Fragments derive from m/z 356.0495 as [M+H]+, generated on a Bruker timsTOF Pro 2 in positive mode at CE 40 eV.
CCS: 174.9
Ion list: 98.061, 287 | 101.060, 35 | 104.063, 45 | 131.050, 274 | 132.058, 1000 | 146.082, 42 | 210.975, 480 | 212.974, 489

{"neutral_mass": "355.0419", "formula": "C15H18BrNO4", "fragments": "210.975 C9H8BrO+; 146.082 C6H12NO3+; 132.058 C9H8O+; 131.050 C9H7O+; 104.063 C8H8+; 101.060 C5H9O2+; 98.061 C5H8NO+", "groups": "amide; alcohol; benzene ring; aryl bromide", "smiles": "O=C(NC1CCOc2c(Br)cccc21)C1(O)CCOCC1"}
